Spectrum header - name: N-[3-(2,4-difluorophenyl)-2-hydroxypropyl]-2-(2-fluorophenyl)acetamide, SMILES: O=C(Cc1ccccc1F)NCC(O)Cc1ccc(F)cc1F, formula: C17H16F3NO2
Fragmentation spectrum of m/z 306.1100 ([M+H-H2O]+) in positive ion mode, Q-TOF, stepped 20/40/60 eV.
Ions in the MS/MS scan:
major | 306.1097 170.0784 153.0519 133.0446 127.0358 109.0446
moderate | 151.0362 83.0298
minor | 107.0304
Ion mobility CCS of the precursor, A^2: 162.6
